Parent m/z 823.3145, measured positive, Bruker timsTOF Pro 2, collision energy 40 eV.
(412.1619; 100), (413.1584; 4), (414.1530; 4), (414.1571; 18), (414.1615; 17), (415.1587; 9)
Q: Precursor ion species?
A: [2M+H]+
Q: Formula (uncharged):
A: C20H24ClF2N3O2
